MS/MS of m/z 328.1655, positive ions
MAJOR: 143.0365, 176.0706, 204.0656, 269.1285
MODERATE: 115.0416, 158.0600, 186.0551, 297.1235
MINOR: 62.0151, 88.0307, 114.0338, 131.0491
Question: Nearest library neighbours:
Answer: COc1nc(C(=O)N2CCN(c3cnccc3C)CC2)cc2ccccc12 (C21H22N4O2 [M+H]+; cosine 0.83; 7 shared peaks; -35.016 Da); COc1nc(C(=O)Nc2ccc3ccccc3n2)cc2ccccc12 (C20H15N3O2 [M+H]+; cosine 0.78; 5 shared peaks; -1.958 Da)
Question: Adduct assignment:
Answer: [M+H]+
Question: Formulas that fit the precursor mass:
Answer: C18H21N3O3 (-0.2 ppm), C10H25N5O5S (+1.8 ppm), C14H25F3NO2P (+2.2 ppm), C12H27Cl2N5O (-3.2 ppm); 17 CHNOPSFCl formulas within 5 ppm
Question: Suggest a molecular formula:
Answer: C18H21N3O3
Question: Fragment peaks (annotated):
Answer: 297.1235 C17H17N2O3+; 269.1285 C16H17N2O2+; 186.0551 C11H8NO2+; 158.0600 C10H8NO+; 143.0365 C9H5NO+
Question: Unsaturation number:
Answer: 10
Question: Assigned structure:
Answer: CNC(=O)C1(NC(=O)c2cc3ccccc3c(OC)n2)CCCC1
Question: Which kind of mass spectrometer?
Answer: Orbitrap ID-X, MSn scans merged into one pseudo-MS2
Question: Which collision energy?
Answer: stepped or merged NCE 15/20/40/60
